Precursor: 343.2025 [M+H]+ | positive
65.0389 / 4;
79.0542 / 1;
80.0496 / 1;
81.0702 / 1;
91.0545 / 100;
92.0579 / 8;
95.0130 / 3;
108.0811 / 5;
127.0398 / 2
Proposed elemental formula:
C20H26N2O3
Top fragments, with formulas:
108.0811 C7H10N+; 91.0545 C7H7+; 65.0389 C5H5+
Which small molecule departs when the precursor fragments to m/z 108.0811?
C13H17NO3
Any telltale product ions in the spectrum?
91.0545 = benzyl/tropylium
What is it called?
methyl 1-({2-benzyl-octahydrocyclopenta[c]pyrrol-4-yl}carbamoyl)cyclopropane-1-carboxylate
Suggested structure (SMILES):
COC(=O)C1(C(=O)NC2CCC3CN(Cc4ccccc4)CC32)CC1
Which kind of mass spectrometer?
Bruker timsTOF Pro 2
Energy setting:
60 eV
Collision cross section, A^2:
186.3
